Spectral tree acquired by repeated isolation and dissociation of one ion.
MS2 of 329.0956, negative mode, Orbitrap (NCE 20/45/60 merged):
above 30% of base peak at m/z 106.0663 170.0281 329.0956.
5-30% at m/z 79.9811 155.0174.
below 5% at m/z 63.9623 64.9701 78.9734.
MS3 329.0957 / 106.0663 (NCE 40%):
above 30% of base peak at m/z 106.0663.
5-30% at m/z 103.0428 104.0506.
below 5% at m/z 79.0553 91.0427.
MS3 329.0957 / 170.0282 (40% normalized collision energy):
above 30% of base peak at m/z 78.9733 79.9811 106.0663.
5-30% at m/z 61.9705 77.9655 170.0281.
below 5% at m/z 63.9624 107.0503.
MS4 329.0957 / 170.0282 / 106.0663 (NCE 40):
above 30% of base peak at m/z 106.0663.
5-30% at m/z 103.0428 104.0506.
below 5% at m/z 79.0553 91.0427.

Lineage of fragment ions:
C17H17N2O3S-, minus C10H9NO3S gives C7H8N-
C17H17N2O3S-, minus C10H9NO gives C7H8NO2S-, minus O2S gives C7H8N-
How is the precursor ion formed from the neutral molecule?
[M-H]-
Best-fit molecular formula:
C17H18N2O3S
SMILES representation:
O=S(=O)(NC1CC(=O)N(c2ccccc2)C1)c1ccc(C)cc1
